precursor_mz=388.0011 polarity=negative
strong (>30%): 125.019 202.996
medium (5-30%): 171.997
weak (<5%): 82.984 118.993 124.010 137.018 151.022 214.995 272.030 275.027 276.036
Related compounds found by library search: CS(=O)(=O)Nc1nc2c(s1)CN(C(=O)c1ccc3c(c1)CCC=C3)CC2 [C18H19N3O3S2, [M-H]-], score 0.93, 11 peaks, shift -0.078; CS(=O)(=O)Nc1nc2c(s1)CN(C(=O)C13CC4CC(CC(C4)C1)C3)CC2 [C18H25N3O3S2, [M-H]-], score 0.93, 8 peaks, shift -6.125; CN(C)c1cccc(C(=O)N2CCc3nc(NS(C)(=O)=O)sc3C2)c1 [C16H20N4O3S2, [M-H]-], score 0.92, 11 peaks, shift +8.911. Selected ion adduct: [M-H]-. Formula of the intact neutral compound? C14H13ClFN3O3S2. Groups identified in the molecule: amide; sulfonamide; benzene ring; thiazole; aryl fluoride; aryl chloride. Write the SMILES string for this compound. CS(=O)(=O)Nc1nc2c(s1)CN(C(=O)c1ccc(F)c(Cl)c1)CC2. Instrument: Bruker timsTOF Pro 2. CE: 40 eV. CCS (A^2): 191.3.
